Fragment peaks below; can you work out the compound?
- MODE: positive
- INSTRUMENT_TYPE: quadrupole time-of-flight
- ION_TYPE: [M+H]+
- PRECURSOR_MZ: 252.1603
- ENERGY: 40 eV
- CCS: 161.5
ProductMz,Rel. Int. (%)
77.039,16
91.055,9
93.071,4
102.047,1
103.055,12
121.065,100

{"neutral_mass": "251.1521", "precursor_ion": "C14H22NO3+", "fragments": "121.065 C8H9O+; 103.055 C8H7+; 93.071 C7H9+; 91.055 C7H7+; 77.039 C6H5+", "diagnostic_ions": "91.055 = benzyl/tropylium, 77.039 = phenyl", "formula": "C14H21NO3", "rdbe": "5", "groups": "phenol, alcohol, secondary amine, benzene ring", "smiles": "Cc1ccc(CNC2(CCO)CCOC2)cc1O"}
